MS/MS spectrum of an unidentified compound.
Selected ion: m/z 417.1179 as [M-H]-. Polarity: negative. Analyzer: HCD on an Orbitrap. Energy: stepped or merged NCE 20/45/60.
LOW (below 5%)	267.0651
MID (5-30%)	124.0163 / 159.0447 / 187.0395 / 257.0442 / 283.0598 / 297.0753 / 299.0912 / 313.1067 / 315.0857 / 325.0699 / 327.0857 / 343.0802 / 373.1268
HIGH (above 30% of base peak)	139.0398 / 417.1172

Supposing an [M-H]- ion, M works out to 417.1179 + 1.0073 = 418.1252 Da.
For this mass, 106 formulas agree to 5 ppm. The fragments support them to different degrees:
C20H17F3N4O3 -0.2 ppm, 97%
C18H14N10O3 +0.3 ppm, 100%
C22H23FO5S +0.4 ppm, 100%
C15H23FN6O3S2 -1.3 ppm, 100%
C21H22O9 -2.9 ppm, 100%
Rather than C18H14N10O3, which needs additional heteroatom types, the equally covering C21H22O9 is selected (-2.9 ppm, RDBE 11).
Fragment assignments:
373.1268 C20H21O7-, loss of carbon dioxide (CO2)
343.0802 C18H15O7-, loss of C3H6O2 (methyl acetate or propionic acid)
315.0857 C17H15O6-, loss of C4H6O3
139.0398 C7H7O3-, loss of C14H14O6
124.0163 C6H4O3-, loss of C15H17O6
Conclusion: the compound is COc1cc(C2c3cc4c(c(O)c3CC(CO)C2C(=O)O)OCO4)cc(OC)c1O, formula C21H22O9.
What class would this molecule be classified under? Aryltetralin lignans
